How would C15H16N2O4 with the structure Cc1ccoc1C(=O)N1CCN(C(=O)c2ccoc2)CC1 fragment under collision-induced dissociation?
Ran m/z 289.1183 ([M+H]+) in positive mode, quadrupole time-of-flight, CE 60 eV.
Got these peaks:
short (<5%):
67.0181
medium (5-30%):
81.0337
tall (>30%):
95.0129	109.0285
